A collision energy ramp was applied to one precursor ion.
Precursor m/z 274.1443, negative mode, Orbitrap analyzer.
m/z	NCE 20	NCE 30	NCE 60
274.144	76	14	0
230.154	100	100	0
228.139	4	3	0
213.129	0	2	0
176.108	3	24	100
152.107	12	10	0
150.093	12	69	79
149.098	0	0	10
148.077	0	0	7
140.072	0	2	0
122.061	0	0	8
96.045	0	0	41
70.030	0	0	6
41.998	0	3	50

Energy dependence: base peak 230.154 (C15H20NO-) at low CE -> 176.108 (C11H14NO-) at high CE.
1. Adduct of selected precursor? [M-H]-
2. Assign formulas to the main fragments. 230.154 C15H20NO-; 176.108 C11H14NO-; 152.107 C9H14NO-; 150.093 C9H12NO-; 149.098 C10H13O-; 96.045 C5H6NO-; 41.998 CNO-
3. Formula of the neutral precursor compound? C16H21NO3
4. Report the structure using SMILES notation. O=C(O)C1CC=CC(NC(=O)C2CC3C=CC2CC3)C1
